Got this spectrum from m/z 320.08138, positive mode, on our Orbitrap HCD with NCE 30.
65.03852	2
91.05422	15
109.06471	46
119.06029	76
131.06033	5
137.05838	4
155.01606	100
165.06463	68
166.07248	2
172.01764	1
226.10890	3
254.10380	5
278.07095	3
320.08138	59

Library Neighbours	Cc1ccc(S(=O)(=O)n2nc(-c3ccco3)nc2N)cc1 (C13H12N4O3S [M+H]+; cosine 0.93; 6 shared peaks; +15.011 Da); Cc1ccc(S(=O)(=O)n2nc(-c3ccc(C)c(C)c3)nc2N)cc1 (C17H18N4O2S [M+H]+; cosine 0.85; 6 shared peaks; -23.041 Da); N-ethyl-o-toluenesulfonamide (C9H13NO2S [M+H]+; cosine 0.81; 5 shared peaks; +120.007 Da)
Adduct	[M+H]+
Formula	C13H13N5O3S
Fragments	165.06463 C6H7N5O+; 155.01606 C7H7O2S+; 91.05422 C7H7+
Smiles	Cc1ccc(S(=O)(=O)Nc2nc3nc(C)cc(=O)n3[nH]2)cc1
